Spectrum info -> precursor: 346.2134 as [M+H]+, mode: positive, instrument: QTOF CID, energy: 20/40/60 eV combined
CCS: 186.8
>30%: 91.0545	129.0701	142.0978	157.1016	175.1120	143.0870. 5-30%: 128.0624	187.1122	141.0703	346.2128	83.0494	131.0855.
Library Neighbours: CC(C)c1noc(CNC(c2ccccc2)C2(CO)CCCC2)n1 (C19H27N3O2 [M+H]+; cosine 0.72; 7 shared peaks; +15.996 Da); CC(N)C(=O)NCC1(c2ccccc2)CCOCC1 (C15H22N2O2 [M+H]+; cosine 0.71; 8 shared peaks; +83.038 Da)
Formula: C19H27N3O3
Rdbe: 8
Groups: alcohol, secondary amine, benzene ring
Smiles: CCCc1nc(CNC(c2ccccc2)C2(CO)CCOCC2)no1
Name: {4-[phenyl({[(5-propyl-1,2,4-oxadiazol-3-yl)methyl]amino})methyl]oxan-4-yl}methanol
